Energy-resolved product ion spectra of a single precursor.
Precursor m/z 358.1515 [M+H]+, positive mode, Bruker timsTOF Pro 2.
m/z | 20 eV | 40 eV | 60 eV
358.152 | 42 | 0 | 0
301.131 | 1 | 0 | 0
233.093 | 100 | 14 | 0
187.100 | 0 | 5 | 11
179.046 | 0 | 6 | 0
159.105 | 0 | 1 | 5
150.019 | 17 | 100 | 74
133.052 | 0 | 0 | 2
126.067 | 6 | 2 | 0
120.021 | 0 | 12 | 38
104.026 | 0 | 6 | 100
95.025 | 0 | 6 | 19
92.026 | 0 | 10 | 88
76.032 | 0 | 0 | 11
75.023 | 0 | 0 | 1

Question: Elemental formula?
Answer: C17H19N5O4
Question: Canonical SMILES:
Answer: CNC(=O)c1ccn(C2CCCN(C(=O)c3ccc([N+](=O)[O-])cc3)C2)n1
